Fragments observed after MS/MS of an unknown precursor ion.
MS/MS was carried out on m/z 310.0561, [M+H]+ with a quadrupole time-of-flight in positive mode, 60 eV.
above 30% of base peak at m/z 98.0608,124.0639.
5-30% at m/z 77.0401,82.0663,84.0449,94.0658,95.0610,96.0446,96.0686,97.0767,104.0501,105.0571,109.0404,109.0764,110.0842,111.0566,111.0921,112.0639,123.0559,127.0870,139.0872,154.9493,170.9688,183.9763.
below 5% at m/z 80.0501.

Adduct [M+H]+ -> M = 310.0561 - 1.0073 = 309.0488 Da
The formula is C13H16BrN3O (+3.7 ppm, RDBE 7).
Can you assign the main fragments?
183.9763 C7H7BrN+, loss of C6H10N2O
139.0872 C7H11N2O+, loss of C6H6BrN
124.0639 C6H8N2O+, loss of C7H9BrN
123.0559 C6H7N2O+, loss of C7H10BrN
112.0639 C5H8N2O+, loss of C8H9BrN
111.0566 C5H7N2O+, loss of C8H10BrN
109.0404 C5H5N2O+, loss of C8H12BrN
105.0571 C7H7N+, loss of C6H10BrN2O
104.0501 C7H6N+, loss of C6H11BrN2O
Matched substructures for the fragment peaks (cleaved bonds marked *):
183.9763 *CNc1ccc(Br)cc1
139.0872 *Cc1c(C)nn(C)c1OC
124.0639 *c1c(C)nn(C)c1OC
123.0559 *c1c(C)nn(C)c1OC
The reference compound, COc1c(CNc2ccc(Br)cc2)c(C)nn1C, has the formula C13H16BrN3O.
